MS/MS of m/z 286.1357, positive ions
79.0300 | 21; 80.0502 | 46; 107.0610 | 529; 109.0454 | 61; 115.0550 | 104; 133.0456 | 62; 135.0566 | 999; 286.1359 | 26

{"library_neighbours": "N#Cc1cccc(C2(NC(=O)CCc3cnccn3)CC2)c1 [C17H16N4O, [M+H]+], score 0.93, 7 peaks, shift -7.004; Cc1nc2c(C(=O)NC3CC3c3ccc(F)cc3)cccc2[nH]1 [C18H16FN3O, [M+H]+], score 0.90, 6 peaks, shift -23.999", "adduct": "[M+H]+", "neutral_mass": "285.1277", "candidate_formulas": "C10H24ClN3O2S (+2.3 ppm), C16H16FN3O (+2.4 ppm), C9H24N3O3PS (+2.9 ppm), C15H21ClFNO (-4.0 ppm), C19H15N3 (+6.4 ppm); 21 CHNOPSFCl formulas within 10 ppm", "formula": "C16H16FN3O", "fragments": "135.0566 C7H7N2O+, 133.0456 C9H6F+, 109.0454 C7H6F+", "diagnostic_ions": "109.0454 = fluorobenzyl", "smiles": "O=C(CCc1ccncn1)N1CCC1c1ccccc1F", "instrument": "Bruker timsTOF Pro 2", "collision_energy": "20/40/60 eV combined", "ccs": "163.6"}
